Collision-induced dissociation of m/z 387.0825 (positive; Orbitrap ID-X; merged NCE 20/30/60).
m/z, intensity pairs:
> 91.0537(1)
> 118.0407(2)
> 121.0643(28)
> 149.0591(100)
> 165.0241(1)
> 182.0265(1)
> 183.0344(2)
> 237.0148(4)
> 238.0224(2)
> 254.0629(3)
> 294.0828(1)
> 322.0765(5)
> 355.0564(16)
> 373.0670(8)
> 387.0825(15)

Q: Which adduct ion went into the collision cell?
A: [M+H]+
Q: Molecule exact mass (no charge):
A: 386.0759
Q: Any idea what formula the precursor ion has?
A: C19H19N2O3S2+
Q: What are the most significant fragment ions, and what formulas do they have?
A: 355.0564 C18H15N2O2S2+; 149.0591 C9H9O2+; 121.0643 C8H9O+
Q: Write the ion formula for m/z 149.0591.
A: C9H9O2+
Q: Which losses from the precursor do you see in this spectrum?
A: CH4O (methanol) to 355.0564
Q: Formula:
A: C19H18N2O3S2
Q: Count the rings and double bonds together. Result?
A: 12
Q: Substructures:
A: ester; methoxy; thioether; benzene ring; thiophene; pyrimidine
Q: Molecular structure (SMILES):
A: c12nc(SCc3ccc(C(=O)OC)cc3)n(C)c(=O)c1c1c(s2)CCC1
